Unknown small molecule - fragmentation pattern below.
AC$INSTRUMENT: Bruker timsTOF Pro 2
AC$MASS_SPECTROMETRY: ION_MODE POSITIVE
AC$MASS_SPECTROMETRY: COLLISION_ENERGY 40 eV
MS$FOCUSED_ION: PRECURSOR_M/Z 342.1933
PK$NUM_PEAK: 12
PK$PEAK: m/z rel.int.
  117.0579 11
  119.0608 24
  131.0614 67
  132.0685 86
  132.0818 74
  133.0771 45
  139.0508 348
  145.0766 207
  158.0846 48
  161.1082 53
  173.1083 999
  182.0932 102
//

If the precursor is [M+H]+, then M = 342.1933 - 1.0073 = 341.1860 Da.
We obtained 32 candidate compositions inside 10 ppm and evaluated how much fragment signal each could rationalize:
C15H24FN5O3 -0.9 ppm, 100%
C16H28N3O3P -2.4 ppm, 100%
C18H23N5O2 +2.5 ppm, 100%
C13H24ClN9 +5.0 ppm, 100%
C15H27N5O2S -7.4 ppm, 100%
Fragment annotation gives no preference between C18H23N5O2 and C13H24ClN9; C18H23N5O2 is the formula (+2.5 ppm, RDBE 10).
Taking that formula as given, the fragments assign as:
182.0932 C8H12N3O2+, loss of C10H12N2
173.1083 C11H13N2+, loss of C7H11N3O2
161.1082 C10H13N2+, loss of C8H11N3O2
158.0846 C10H10N2+, loss of C8H14N3O2
145.0766 C9H9N2+, loss of C9H15N3O2
139.0508 C6H7N2O2+, loss of C12H17N3
133.0771 C8H9N2+, loss of C10H15N3O2
132.0685 C8H8N2+, loss of C10H16N3O2
131.0614 C8H7N2+, loss of C10H17N3O2
Substructures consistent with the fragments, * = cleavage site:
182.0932 *CN1CCN2C(=O)C(=O)NCC2C1
173.1083 *Cc1nc2ccccc2n1CCC
161.1082 *c1nc2ccccc2n1CCC
158.0846 *c1nc2ccccc2n1CCC
The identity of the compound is CCCn1c(CN2CCN3C(=O)C(=O)NCC3C2)nc2ccccc21, formula C18H23N5O2.
